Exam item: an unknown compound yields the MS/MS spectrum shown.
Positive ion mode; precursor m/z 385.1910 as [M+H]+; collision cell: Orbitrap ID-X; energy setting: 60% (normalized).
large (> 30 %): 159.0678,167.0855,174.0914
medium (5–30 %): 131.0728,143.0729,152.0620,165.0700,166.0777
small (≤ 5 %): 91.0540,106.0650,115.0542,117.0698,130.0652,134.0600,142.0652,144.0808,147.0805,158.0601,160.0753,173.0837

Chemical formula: C25H24N2O2
Give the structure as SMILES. c1(C(C(=O)NCCc2c[nH]c3ccc(OC)cc23)c2ccccc2)ccccc1
